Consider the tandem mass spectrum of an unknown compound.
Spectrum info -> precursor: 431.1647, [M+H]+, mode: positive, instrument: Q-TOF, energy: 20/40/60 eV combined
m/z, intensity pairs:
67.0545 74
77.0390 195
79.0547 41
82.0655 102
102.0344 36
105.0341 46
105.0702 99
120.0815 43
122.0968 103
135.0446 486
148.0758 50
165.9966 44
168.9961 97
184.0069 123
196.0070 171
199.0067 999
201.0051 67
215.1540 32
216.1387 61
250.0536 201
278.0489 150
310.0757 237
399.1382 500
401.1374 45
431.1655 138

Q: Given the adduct [M+H]+, what is the neutral mass? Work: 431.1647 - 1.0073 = 430.1574 Da.
203 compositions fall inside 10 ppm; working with C22H26N2O5S (+2.7 ppm; RDBE 11).
With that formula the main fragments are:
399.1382 C21H23N2O4S+, loss of methanol (CH4O)
310.0757 C14H16NO5S+, loss of C8H11N
278.0489 C13H12NO4S+, loss of C9H15NO
250.0536 C12H12NO3S+, loss of C10H15NO2
199.0067 C8H7O4S+, loss of C14H20N2O
196.0070 C8H6NO3S+, loss of C14H21NO2
184.0069 C7H6NO3S+, loss of C15H21NO2
135.0446 C8H7O2+, loss of C14H20N2O3S
77.0390 C6H5+, loss of C16H22N2O5S; phenyl
The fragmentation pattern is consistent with COC(=O)c1ccccc1S(=O)(=O)N1CCC(C(=O)Nc2cc(C)ccc2C)CC1, formula C22H26N2O5S.
